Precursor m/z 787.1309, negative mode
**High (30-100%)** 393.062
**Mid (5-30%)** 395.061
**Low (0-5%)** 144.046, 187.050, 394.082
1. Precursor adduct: [2M-H]-
2. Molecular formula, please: C19H14ClF3N2O2
3. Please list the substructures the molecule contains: amide, benzene ring, pyridine, trifluoromethyl, aryl chloride
4. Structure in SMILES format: O=C(NC(CC(F)(F)F)c1ccc(Cl)cc1)c1c[nH]c(=O)c2ccccc12
5. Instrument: Bruker timsTOF Pro 2
6. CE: 40 eV
7. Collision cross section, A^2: 269.8
